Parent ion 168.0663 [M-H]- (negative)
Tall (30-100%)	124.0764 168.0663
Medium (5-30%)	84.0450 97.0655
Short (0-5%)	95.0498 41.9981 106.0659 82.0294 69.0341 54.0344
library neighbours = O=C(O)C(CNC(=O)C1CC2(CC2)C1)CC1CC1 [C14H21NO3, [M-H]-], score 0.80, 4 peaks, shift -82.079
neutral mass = 169.0739
candidate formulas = C6H13F2NS (-0.6 ppm), C8H11NO3 (-1.9 ppm)
formula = C8H11NO3
precursor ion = C8H10NO3-
fragments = 124.0764 C7H10NO-, 95.0498 C6H7O-, 84.0450 C4H6NO-
neutral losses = CO2 (carbon dioxide) to 124.0764
smiles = O=C(O)C1(C(=O)NC2CC2)CC1
name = 1-(cyclopropylcarbamoyl)cyclopropane-1-carboxylic acid
instrument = Orbitrap ID-X
collision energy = NCE 20
